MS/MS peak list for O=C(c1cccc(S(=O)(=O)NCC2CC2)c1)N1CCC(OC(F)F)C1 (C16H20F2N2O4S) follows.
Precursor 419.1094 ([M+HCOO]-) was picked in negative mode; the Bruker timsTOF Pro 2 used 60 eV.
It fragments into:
big peaks, above 30% of base peak: [305.095	134.028]
mid-size peaks, 5-30%: [303.082	242.137	241.134	209.057	174.092	133.053]
small peaks, below 5%: [172.100]
Ion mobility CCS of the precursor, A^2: 189.0
